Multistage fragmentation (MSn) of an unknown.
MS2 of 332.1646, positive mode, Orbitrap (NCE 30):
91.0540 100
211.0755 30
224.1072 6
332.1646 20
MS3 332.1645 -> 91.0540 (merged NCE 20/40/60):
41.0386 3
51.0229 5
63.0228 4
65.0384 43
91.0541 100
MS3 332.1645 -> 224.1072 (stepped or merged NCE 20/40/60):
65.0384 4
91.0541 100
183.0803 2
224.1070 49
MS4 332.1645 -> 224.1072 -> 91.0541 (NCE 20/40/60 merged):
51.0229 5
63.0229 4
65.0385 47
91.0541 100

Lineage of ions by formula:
C22H22NO2+ -(C15H15NO2)-> C7H7+
C22H22NO2+ -(C7H8O)-> C15H14NO+ -(C8H7NO)-> C7H7+
1. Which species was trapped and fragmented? [M+H]+
2. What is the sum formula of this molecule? C22H21NO2
3. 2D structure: CN(Cc1ccccc1)C(=O)c1ccc(OCc2ccccc2)cc1
